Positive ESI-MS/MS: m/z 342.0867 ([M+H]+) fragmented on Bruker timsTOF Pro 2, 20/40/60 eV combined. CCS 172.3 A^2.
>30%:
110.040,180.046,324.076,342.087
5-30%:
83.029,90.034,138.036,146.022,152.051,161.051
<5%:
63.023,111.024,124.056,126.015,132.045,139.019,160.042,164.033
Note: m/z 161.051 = C9H6FN2+. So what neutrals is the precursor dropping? H2O (water) to 324.076. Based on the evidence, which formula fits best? C15H11F4N3O2. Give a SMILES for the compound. c1cc(C(=O)Nc2cccc(C(F)(F)F)n2)cc(NC(C)=O)c1F.
